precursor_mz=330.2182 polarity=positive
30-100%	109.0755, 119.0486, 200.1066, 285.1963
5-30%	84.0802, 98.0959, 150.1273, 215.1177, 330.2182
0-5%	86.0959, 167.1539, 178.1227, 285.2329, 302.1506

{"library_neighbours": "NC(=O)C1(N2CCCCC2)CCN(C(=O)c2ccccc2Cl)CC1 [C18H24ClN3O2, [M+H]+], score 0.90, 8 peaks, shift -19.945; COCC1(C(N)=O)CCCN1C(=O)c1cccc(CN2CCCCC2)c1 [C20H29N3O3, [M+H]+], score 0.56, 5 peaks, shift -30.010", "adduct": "[M+H]+", "neutral_mass": "329.2103", "formula": "C19H27N3O2", "fragments": "285.1963 C18H25N2O+, 119.0486 C8H7O+, 109.0755 C6H9N2+", "rdbe": "8", "groups": "amide, tertiary amine, benzene ring, piperidine", "smiles": "Cc1ccc(C(=O)N2CCC(C(N)=O)(N3CCCCC3)CC2)cc1", "instrument": "Orbitrap ID-X", "collision_energy": "NCE 30"}
